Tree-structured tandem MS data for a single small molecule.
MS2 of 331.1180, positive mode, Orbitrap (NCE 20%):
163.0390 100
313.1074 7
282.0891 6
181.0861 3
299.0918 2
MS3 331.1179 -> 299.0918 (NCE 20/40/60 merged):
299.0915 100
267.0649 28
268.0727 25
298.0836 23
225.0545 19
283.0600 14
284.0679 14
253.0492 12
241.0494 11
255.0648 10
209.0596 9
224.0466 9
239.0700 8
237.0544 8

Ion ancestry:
C18H19O6+ -(CH4O)-> C17H15O5+
adduct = [M+H-H2O]+
formula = C18H20O7
smiles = c1(CO)cc2c(cc1C(O)c1cc(OC)c(OC)c(OC)c1)OCO2
